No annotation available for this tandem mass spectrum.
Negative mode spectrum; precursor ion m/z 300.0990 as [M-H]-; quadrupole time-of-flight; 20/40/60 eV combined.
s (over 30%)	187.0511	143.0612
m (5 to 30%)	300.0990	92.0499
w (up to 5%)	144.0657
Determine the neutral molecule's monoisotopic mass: 301.1063. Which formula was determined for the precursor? C15H14N3O4-. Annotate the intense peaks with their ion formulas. 143.0612 C9H7N2-. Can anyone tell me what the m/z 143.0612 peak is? C9H7N2-. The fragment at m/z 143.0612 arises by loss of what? C6H7NO4. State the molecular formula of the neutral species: C15H15N3O4. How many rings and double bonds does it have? 10. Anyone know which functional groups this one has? carboxylic acid; amide; benzene ring; morpholine; pyrazole. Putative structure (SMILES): O=C(O)C1COCCN1C(=O)c1ccn(-c2ccccc2)n1.
